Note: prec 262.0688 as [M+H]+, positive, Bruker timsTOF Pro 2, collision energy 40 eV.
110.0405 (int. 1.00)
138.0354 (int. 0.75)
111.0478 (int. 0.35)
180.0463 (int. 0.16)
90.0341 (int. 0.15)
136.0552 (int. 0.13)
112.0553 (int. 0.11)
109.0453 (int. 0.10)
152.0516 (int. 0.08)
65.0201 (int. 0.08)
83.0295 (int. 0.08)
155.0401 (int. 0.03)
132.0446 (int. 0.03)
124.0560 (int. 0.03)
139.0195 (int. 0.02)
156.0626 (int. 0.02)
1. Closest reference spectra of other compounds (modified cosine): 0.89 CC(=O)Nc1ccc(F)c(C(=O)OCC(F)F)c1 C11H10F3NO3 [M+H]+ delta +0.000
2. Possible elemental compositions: C11H10F3NO3 (+0.9 ppm), C8H11F4NO4 (-3.4 ppm), C9H15N3O2S2 (+3.7 ppm), C6H13F2N3O4S (+7.8 ppm); 27 CHNOPSFCl formulas within 10 ppm
3. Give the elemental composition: C11H10F3NO3
4. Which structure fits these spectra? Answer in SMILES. CC(=O)Nc1cc(C(=O)OCC(F)F)ccc1F
